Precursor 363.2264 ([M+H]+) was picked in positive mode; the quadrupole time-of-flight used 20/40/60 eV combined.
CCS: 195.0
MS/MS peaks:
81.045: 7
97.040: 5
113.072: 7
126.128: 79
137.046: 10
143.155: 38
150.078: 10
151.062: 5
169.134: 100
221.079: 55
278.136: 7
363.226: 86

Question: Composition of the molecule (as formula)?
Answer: C16H26N8O2
Question: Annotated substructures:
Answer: tertiary amine; urea; piperidine
Question: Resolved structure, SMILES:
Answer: Cc1nc(Cn2nnc(NC(=O)NC(C)CN3CCCCC3)c2C)no1
